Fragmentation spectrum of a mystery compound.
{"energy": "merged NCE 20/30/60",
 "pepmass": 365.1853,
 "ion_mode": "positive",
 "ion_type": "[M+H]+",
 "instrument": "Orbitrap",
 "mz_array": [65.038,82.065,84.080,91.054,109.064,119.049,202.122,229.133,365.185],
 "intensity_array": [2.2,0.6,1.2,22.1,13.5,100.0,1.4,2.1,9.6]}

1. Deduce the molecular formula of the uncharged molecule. C22H24N2O3
2. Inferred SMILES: Cc1ccc(C(=O)N2CCC(NC(=O)C3Cc4ccccc4O3)CC2)cc1
